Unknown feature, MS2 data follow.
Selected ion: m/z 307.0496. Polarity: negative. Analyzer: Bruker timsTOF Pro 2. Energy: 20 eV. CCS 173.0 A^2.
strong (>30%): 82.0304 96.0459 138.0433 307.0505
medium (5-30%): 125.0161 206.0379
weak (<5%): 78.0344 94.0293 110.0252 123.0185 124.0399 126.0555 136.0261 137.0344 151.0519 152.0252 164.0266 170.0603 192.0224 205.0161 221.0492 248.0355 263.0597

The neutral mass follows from [M-H]- as 307.0496 + 1.0073 = 308.0569 Da.
Exam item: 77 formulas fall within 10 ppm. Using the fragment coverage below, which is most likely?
C14H13ClN2O4 +1.6 ppm, 100%
C13H13N2O5P +2.2 ppm, 100%
C12H12N4O4S -3.4 ppm, 100%
Fragments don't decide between C14H13ClN2O4 and C13H13N2O5P here. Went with C14H13ClN2O4 (+1.6 ppm, RDBE 9).
Fragment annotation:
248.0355 C12H9ClN2O2-, loss of C2H3O2
164.0266 C9H7ClN-, loss of C5H5NO4
151.0519 C7H7N2O2-, loss of C7H5ClO2
138.0433 C6H6N2O2-, loss of C8H6ClO2
137.0344 C6H5N2O2-, loss of C8H7ClO2
125.0161 C7H6Cl-, loss of C7H6N2O4
82.0304 C4H4NO-, loss of C10H8ClNO3
Annotated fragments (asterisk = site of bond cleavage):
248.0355 *N(Cc1ccccc1Cl)C(=O)c1cc(C)on1
151.0519 *CN(C*)C(=O)c1cc(C)on1
125.0161 *Cc1ccccc1Cl
82.0304 *c1cc(C)on1
What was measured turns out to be Cc1cc(C(=O)N(CC(=O)O)Cc2ccccc2Cl)no1, i.e. C14H13ClN2O4.
